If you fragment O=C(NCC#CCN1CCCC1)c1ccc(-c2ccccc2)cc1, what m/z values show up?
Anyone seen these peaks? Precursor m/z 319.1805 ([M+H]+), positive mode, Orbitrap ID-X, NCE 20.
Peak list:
72.0805: 6 "C4H10N+"; 122.0962: 17 "C8H12N+"; 140.1068: 3; 181.0648: 13 "C13H9O+"; 248.1070: 100 "C17H14NO+"; 319.1804: 44 "C21H23N2O+"
